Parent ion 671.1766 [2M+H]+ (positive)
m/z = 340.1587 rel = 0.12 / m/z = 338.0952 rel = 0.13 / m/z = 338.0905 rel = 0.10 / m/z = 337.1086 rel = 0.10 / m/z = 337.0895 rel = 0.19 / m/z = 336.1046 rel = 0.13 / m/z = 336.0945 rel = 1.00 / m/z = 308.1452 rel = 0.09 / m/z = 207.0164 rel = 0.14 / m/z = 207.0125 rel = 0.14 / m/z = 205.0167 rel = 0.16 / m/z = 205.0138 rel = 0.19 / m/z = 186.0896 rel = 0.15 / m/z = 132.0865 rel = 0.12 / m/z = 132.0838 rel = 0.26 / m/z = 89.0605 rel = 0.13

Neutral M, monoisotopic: 335.0859
Elemental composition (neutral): C16H18ClN3OS
The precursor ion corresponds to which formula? C32H37Cl2N6O2S2+
Identify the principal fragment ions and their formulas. 205.0167 C10H6ClN2O+; 132.0838 C6H14NS+
Structure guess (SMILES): n1[nH]cc(C(=O)N2CCC(CSC)C2)c1-c1ccccc1Cl
Instrument: Bruker timsTOF Pro 2
CE: stepped 20/40/60 eV
